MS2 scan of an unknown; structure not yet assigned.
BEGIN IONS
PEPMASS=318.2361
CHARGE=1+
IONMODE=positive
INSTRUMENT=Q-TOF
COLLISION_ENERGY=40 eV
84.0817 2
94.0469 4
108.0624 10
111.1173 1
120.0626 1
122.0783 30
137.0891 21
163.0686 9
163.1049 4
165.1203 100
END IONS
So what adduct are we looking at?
[M+H]+
What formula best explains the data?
C16H29F2N3O
Which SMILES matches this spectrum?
CC1(C)CCCCC1NC(=O)N1CCCN(CC(F)F)CC1
